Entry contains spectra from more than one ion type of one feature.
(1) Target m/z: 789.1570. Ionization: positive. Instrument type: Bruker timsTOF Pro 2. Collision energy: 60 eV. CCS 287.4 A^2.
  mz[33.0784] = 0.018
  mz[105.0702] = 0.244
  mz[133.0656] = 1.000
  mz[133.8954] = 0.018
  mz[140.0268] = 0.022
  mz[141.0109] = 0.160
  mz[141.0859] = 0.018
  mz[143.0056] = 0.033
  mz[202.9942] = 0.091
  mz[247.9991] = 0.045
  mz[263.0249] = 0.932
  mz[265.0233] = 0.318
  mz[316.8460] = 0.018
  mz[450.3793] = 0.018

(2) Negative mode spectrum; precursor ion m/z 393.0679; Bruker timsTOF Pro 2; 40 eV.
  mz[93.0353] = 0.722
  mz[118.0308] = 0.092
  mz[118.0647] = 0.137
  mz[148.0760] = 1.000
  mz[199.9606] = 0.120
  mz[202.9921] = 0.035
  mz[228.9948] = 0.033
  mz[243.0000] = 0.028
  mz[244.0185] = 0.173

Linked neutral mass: 394.0749 from 789.1570 as [2M+H]+; 394.0752 from 393.0679 as [M-H]-
{"formula": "C18H19ClN2O4S", "fragments": "from the [2M+H]+ precursor, 263.0249 C9H12ClN2O3S+, 133.0656 C9H9O+, 105.0702 C8H9+", "smiles": "CC1Oc2ccccc2C1NC(=O)NCc1ccc(S(C)(=O)=O)c(Cl)c1"}
